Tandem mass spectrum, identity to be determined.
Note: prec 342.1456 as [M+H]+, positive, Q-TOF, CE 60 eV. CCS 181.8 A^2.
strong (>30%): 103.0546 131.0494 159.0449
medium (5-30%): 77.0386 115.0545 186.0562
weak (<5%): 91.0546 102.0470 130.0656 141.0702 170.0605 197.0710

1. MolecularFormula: C18H19N3O4
2. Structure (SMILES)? COCC1(O)CN(C(=O)c2oc3ccccc3c2Cn2cccn2)C1
